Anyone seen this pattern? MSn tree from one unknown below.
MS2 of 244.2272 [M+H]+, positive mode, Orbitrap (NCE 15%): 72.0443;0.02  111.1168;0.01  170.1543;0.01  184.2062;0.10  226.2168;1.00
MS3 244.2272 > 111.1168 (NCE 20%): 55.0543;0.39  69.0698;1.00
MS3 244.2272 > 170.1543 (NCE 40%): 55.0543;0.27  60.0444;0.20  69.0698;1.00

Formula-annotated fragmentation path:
C14H30NO2+ -(C6H15NO2)-> C8H15+
C14H30NO2+ -(C4H10O)-> C10H20NO+
Formula: C14H29NO2
Class: Organic oxygen compounds > Organooxygen compounds > Alcohols and polyols
Smiles: CC(=O)NCCCCCCCCCC(C)(C)O
